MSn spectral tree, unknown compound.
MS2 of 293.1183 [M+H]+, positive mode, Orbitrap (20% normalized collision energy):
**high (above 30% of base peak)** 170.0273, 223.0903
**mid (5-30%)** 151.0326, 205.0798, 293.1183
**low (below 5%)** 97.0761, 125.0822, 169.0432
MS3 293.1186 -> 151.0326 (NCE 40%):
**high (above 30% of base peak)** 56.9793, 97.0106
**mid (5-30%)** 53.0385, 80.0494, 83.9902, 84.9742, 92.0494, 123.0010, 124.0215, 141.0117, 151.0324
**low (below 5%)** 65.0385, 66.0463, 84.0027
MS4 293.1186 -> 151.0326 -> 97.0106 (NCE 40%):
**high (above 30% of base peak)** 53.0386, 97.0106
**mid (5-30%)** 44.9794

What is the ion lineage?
C12H17N6OS+ -(C5H10N4O)-> C7H7N2S+ -(C2H2N2)-> C5H5S+
1. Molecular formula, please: C12H16N6OS
2. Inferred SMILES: CC(C)C(NC(=O)c1csc(C2CC2)n1)c1nn[nH]n1
